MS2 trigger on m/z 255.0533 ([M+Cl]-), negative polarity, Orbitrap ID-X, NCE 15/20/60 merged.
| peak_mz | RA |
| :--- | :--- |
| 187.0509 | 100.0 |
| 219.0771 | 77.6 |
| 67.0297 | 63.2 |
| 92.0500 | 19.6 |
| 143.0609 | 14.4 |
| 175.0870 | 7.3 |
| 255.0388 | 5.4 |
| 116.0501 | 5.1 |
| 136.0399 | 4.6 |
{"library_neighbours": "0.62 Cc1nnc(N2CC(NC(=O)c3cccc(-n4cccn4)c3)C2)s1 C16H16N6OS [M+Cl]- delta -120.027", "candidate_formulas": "C6H13ClN6O (-0.2 ppm), C11H15ClF2 (+3.9 ppm), C11H12N2O3 (-4.1 ppm); 5 CHNOPSFCl formulas within 5 ppm", "formula": "C11H12N2O3", "smiles": "O=C(Nc1ccc(C(=O)O)cc1)NC1CC1"}
